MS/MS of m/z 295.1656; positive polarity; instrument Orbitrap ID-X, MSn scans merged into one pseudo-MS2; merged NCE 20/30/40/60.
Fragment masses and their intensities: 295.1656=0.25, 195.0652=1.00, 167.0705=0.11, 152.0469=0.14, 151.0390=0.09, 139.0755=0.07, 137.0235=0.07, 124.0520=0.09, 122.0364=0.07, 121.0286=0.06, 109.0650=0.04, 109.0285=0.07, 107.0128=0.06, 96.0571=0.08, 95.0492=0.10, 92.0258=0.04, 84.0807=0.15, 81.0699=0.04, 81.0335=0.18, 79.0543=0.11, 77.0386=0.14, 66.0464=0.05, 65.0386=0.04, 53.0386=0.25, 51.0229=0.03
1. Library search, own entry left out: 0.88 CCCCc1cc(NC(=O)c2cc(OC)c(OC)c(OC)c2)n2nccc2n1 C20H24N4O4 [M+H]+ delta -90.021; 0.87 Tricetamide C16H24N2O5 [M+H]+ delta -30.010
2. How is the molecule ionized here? [M+H]+
3. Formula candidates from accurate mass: C8H22N8O2S (-1.1 ppm), C15H22N2O4 (+1.2 ppm), C16H18N6 (-3.3 ppm), C9H23N6O3P (+4.8 ppm), C14H27ClO4 (-5.0 ppm); 12 CHNOPSFCl formulas within 5 ppm
4. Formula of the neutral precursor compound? C15H22N2O4
5. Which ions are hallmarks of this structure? 84.0807 = tetrahydropyridinium (piperidine type); 77.0386 = phenyl
6. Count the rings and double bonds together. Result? 6
7. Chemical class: Benzenoids > Phenol ethers > Anisoles
8. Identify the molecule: troxipide
9. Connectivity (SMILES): C(=O)(NC1CCCNC1)c1cc(OC)c(OC)c(OC)c1
